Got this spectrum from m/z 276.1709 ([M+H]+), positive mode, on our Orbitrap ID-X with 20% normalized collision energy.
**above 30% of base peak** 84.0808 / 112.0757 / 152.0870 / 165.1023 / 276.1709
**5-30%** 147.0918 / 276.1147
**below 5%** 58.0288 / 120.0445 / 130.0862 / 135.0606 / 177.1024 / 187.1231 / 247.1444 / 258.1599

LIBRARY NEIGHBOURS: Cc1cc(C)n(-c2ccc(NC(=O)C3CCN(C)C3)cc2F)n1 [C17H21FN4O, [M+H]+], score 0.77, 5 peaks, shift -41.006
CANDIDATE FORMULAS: C15H21N3O2 (+0.9 ppm), C8H21N9S (-1.6 ppm), C12H22FN3O3 (-3.3 ppm), C10H22ClN7 (+4.0 ppm)
FORMULA: C15H21N3O2
SMILES: CCNC(=O)c1ccc(NC(=O)C2(C)CCNC2)cc1
